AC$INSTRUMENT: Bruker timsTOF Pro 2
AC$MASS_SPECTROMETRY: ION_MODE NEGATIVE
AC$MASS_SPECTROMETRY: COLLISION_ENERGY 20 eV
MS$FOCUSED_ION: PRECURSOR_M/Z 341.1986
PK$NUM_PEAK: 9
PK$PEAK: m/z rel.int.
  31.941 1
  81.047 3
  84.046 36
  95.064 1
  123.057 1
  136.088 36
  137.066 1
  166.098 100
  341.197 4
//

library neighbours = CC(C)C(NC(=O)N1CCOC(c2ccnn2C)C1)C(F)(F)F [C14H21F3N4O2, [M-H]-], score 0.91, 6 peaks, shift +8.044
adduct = [M-H]-
candidate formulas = C19H26N4O2 (+0.9 ppm), C12H26N10S (-1.1 ppm), C18H31ClN2O2 (-4.5 ppm); 33 CHNOPSFCl formulas within 10 ppm
formula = C19H26N4O2
precursor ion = C19H25N4O2-
fragments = 166.098 C8H12N3O-; 136.088 C7H10N3-; 84.046 C4H6NO-
smiles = Cc1cc(C)c(CNC(=O)N2CCOC(c3ccnn3C)C2)c(C)c1
